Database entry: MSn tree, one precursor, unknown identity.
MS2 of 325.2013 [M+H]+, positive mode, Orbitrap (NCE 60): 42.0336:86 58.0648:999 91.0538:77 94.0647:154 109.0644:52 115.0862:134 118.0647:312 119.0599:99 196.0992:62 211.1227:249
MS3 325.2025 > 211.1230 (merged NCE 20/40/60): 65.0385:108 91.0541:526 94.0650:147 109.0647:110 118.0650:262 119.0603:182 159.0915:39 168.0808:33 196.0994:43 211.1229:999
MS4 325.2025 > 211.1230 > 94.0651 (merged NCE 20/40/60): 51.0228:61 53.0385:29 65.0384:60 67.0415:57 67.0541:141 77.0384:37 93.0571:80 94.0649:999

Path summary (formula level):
C19H25N4O+ -(C5H10N2O)-> C14H15N2+ -(C8H7N)-> C6H8N+
{"formula": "C19H24N4O", "smiles": "O=C(CN1CC=C(c2cnn(-c3ccc(C)cc3)c2)CC1)NCC"}
